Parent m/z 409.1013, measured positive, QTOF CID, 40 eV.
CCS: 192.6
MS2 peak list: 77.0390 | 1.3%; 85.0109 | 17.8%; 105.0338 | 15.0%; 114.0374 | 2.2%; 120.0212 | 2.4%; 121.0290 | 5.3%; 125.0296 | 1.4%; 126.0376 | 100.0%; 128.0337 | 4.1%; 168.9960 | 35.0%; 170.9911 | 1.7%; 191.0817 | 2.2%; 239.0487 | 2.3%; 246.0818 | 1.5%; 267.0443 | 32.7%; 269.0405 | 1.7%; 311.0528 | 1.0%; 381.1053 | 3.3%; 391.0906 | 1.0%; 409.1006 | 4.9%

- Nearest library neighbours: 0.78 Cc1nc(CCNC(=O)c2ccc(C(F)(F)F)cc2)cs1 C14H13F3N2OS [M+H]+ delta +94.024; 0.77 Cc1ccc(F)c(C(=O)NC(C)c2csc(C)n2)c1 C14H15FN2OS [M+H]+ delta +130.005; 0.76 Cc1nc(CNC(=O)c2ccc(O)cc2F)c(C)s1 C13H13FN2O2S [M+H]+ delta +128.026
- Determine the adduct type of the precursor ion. [M+H]+
- MONOISOTOPIC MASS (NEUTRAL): 408.0926
- Candidate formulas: C19H22Cl2N4S (-0.5 ppm), C24H21ClO2S (-2.6 ppm), C17H20N4O4S2 (+3.5 ppm), C15H18F2N2O9 (-9.8 ppm); 230 CHNOPSFCl formulas within 10 ppm
- MolecularFormula: C17H20N4O4S2
- MS2 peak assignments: 381.1053 C16H21N4O3S2+; 267.0443 C11H11N2O4S+; 168.9960 C7H5O3S+; 126.0376 C6H8NS+; 105.0338 C7H5O+
- How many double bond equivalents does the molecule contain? 10
- Compound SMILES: Cc1nc(CCNC(=O)c2cccc(S(=O)(=O)N3CCNC(=O)C3)c2)cs1
